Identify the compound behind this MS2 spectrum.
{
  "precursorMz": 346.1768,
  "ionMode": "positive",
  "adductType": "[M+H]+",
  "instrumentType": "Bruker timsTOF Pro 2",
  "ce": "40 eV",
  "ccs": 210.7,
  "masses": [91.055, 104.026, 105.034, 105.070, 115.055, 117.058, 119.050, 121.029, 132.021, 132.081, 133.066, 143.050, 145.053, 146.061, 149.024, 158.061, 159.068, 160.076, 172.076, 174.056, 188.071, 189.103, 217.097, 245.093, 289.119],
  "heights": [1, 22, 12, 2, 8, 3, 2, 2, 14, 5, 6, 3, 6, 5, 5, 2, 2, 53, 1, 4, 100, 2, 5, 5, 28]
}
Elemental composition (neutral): C18H23N3O4
Please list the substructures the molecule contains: amide; alcohol; benzene ring; piperazine
Assigned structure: C1CC1NC(=O)c1ccc(C(=O)N2CCN(C(=O)C(C)O)CC2)cc1
Identify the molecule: N-cyclopropyl-4-[4-(2-hydroxypropanoyl)piperazine-1-carbonyl]benzamide
